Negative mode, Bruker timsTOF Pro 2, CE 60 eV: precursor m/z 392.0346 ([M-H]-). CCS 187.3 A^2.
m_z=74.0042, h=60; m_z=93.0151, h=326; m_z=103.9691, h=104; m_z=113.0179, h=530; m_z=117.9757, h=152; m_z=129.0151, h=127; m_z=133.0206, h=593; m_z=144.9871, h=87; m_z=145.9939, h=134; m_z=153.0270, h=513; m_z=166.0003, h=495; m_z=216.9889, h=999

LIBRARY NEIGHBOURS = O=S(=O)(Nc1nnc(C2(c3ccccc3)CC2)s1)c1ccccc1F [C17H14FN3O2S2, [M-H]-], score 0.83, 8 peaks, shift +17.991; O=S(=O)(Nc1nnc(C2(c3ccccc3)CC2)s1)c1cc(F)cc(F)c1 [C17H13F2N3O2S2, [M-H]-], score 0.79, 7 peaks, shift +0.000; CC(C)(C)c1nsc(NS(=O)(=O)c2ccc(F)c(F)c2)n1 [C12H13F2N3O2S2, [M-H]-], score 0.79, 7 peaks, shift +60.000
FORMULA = C17H13F2N3O2S2
SMILES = O=S(=O)(Nc1nnc(C2(c3ccccc3)CC2)s1)c1c(F)cccc1F
NAME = 2,6-difluoro-N-[5-(1-phenylcyclopropyl)-1,3,4-thiadiazol-2-yl]benzene-1-sulfonamide
